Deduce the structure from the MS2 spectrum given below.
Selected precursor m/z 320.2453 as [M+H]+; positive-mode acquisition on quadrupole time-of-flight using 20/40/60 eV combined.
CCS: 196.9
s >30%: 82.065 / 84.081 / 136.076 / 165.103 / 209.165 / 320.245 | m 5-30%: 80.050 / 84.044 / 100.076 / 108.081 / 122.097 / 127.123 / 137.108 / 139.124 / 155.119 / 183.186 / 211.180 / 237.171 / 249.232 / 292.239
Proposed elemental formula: C17H29N5O
SMILES: Cc1c(C(=O)NCC2CCCC(C)C2)nnn1C1CCNCC1
